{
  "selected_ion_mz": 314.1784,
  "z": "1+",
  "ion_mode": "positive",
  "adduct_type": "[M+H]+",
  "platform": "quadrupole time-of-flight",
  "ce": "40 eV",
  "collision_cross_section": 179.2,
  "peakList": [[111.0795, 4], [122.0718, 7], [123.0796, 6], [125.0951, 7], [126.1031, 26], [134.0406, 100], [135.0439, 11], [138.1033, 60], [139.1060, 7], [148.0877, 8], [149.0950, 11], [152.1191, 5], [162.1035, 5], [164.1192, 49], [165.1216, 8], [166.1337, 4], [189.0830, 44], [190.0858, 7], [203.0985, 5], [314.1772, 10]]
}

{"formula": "C17H20FN5", "smiles": "C1Cc2nc(C(C)C)nn2CC1NCc1ccc(C#N)cc1F"}
